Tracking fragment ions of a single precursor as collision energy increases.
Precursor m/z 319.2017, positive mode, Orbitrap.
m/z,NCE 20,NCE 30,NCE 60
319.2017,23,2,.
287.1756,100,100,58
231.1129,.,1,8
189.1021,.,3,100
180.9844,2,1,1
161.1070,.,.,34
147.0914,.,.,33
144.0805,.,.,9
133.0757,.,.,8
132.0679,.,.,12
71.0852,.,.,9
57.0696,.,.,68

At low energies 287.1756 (C17H23N2O2+) dominates the spectrum; 189.1021 (C11H13N2O+) does so at high energies.
- Selected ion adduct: [M+H]+
- Write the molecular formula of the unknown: C18H26N2O3
- Structure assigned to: N-[1-(2-METHOXYETHYL)-2-OXO-1,2,3,4-TETRAHYDROQUINOLIN-6-YL]-3,3-DIMETHYLBUTANAMIDE
- Canonical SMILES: COCCN1C(=O)CCc2cc(NC(=O)CC(C)(C)C)ccc21
